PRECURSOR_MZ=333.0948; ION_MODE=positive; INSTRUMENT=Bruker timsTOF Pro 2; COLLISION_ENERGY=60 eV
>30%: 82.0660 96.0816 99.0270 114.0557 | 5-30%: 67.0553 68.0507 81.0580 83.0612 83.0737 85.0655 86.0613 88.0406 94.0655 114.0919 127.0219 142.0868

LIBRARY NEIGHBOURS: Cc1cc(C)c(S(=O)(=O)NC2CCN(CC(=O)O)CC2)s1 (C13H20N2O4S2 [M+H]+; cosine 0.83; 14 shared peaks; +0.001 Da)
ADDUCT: [M+H]+
CANDIDATE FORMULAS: C19H10F2N4 (+0.5 ppm), C13H17F5O2S (+1.8 ppm), C13H20N2O4S2 (+3.2 ppm), C13H15ClF2N4O2 (+7.1 ppm), C9H18ClFN4O6 (-7.1 ppm); 89 CHNOPSFCl formulas within 10 ppm
FORMULA: C13H20N2O4S2
FRAGMENTS: 114.0557 C5H8NO2+; 99.0270 C5H7S+; 96.0816 C6H10N+; 83.0737 C5H9N+; 82.0660 C5H8N+
RDBE: 5
GROUPS: carboxylic acid; tertiary amine; sulfonamide; piperidine; thiophene
SMILES: Cc1cc(S(=O)(=O)NC2CCN(CC(=O)O)CC2)sc1C
NAME: 2-[4-(4,5-dimethylthiophene-2-sulfonamido)piperidin-1-yl]acetic acid
